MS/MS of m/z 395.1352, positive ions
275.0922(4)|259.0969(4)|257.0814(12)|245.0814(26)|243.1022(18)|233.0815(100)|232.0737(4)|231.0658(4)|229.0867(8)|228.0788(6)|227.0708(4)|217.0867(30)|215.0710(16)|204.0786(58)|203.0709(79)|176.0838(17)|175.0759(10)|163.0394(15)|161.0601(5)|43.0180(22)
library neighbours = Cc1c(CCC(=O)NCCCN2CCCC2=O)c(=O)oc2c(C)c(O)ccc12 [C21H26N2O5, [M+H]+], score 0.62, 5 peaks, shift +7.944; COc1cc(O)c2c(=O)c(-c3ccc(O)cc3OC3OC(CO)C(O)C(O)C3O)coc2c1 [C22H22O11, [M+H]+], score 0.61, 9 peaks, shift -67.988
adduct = [M+H]+
candidate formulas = C10H27N4O8PS (-2.0 ppm), C16H22F3N2O4P (+2.5 ppm), C19H22O9 (+3.9 ppm), C18H29ClFO2PS (-4.9 ppm); 79 CHNOPSFCl formulas within 5 ppm
formula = C19H22O9
fragments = 245.0814 C14H13O4+, 243.1022 C15H15O3+, 233.0815 C13H13O4+, 217.0867 C13H13O3+, 204.0786 C12H12O3+, 203.0709 C12H11O3+, 176.0838 C11H12O2+, 43.0180 C2H3O+
neutral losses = C6H10O5 (an anhydrohexose) to 233.0815
class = Carbohydrates and carbohydrate conjugates
np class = Polyketides > Chromanes
smiles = CC(=O)Cc1cc(=O)c2c(C)cc(O)c(C3OC(CO)C(O)C(O)C3O)c2o1
name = Aloeresin B
main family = Asphodelaceae
instrument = Orbitrap ID-X
collision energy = NCE 60
